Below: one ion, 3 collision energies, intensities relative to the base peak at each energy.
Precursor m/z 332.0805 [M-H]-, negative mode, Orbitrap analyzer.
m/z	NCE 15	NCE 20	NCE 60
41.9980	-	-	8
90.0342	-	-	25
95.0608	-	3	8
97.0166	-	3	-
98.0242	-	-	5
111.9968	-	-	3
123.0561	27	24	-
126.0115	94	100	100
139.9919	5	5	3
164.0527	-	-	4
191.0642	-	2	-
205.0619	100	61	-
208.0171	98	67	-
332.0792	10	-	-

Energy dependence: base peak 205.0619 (C10H9N2O3-) at low CE -> 126.0115 (C6H5ClN-) at high CE.
FORMULA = C16H16ClN3O3
SMILES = CC(=NNC(=O)CCC(=O)Nc1ccccc1Cl)c1ccco1
